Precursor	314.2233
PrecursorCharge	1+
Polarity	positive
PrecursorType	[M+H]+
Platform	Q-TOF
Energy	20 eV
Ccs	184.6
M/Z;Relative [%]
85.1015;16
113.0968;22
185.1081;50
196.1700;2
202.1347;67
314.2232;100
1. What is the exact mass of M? 313.2154
2. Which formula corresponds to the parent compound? C19H27N3O
3. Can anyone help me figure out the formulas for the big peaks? 202.1347 C12H16N3+; 185.1081 C12H13N2+; 113.0968 C7H13O+; 85.1015 C6H13+
4. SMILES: C1CN(c2ccc(C#N)cc2)CCC1NC(=O)CC(CC)CC
